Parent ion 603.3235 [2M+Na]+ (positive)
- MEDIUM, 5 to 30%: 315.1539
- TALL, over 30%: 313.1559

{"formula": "C13H26N2O3S", "fragments": "313.1559 C13H26N2NaO3S+", "instrument": "Bruker timsTOF Pro 2", "collision_energy": "stepped 20/40/60 eV", "ccs": "253.8"}
